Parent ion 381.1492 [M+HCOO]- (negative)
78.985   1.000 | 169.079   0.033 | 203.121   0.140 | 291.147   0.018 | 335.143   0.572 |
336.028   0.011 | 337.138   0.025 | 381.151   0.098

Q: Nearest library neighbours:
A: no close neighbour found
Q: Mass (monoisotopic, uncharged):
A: 336.1508
Q: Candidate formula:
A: C17H24N2O3S
Q: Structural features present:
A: sulfone; urea; benzene ring; pyrrolidine
Q: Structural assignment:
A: CS(=O)(=O)C1CCN(C(=O)NCC2CC(c3ccccc3)C2)C1
Q: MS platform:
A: Bruker timsTOF Pro 2
Q: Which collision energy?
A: 20 eV
Q: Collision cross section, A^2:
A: 203.7
